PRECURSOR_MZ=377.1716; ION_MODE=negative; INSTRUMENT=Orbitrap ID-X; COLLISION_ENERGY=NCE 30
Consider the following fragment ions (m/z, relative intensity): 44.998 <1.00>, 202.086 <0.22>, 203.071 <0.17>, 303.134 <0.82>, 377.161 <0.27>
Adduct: [M+HCOO]-
Formula: C18H24N2O4
Precursor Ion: C19H25N2O6-
Fragments: 303.134 C16H19N2O4-; 203.071 C12H11O3-
